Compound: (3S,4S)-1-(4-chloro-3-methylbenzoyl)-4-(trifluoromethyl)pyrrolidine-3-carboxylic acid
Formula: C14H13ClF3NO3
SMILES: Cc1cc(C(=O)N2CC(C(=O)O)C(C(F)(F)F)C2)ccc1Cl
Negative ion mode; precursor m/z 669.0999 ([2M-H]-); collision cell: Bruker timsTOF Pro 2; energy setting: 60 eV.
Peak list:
# m (5 to 30%)
119.029; 202.047; 250.044 [C13H10ClFNO-]
# s (over 30%)
150.012 [C8H5ClN-]; 168.023 [C8H7ClNO-]; 230.038 [C13H9ClNO-]
